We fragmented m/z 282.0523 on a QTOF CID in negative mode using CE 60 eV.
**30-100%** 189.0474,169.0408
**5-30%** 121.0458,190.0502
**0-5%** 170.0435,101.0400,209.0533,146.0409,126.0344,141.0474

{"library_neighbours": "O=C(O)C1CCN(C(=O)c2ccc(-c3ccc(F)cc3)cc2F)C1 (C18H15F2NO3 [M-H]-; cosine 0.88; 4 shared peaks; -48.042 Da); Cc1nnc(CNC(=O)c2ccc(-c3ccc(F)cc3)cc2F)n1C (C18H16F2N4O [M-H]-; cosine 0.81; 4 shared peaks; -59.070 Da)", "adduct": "[M-H]-", "neutral_mass": "283.0591", "candidate_formulas": "C12H11F2N3OS (+1.7 ppm), C8H15Cl2N5O2 (-2.5 ppm), C9H9F4N3O3 (+5.6 ppm), C12H14FN3S2 (-6.2 ppm), C12H6FN7O (-7.8 ppm); 36 CHNOPSFCl formulas within 10 ppm", "formula": "C12H11F2N3OS", "groups": "amide; benzene ring", "smiles": "Cc1nsc(NC(=O)c2ccc(C(C)(F)F)cc2)n1"}
